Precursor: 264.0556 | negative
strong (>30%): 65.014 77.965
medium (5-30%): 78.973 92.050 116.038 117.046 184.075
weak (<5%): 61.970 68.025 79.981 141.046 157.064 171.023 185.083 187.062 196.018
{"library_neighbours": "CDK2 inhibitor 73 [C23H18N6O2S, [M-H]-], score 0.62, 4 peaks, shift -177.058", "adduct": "[M-H]-", "formula": "C10H11N5O2S", "name": "4-[(6-AMINO-4-PYRIMIDINYL)AMINO]BENZENESULFONAMIDE", "smiles": "Nc1cc(Nc2ccc(S(N)(=O)=O)cc2)ncn1", "instrument": "Orbitrap ID-X", "collision_energy": "NCE 60"}
